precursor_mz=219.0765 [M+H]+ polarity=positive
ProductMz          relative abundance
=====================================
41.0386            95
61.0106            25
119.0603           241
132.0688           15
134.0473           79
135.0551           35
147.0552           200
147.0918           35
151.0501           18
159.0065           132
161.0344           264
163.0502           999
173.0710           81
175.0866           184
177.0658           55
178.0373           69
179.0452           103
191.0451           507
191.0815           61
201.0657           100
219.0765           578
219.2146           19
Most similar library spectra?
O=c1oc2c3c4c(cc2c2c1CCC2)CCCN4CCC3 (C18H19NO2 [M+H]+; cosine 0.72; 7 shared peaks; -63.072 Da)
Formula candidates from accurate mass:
C11H10N2O3 (+0.4 ppm), C6H13F3N2OS (-3.9 ppm), C6H11ClN6O (+4.3 ppm); 7 CHNOPSFCl formulas within 5 ppm
Identify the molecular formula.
C11H10N2O3
Losses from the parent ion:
H2O (water) to 201.0657, C2H4 (ethylene) to 191.0451, CO2 (carbon dioxide) to 175.0866
Assigned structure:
O=C(O)c1ccc2[nH]c(=O)n(C3CC3)c2c1
MS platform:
Orbitrap ID-X
Collision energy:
NCE 30%
